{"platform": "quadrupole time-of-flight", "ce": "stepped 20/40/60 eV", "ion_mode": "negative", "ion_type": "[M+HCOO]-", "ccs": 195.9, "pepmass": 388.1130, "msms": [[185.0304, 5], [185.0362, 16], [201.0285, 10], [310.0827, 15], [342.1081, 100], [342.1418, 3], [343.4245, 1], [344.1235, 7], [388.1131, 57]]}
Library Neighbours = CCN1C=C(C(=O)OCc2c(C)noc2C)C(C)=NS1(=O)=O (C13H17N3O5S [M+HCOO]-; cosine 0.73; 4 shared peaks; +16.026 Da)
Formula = C15H16F3N3O3
Smiles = COC1CC(CO)N(C(=O)c2ccc3nc(C(F)(F)F)cn3c2)C1
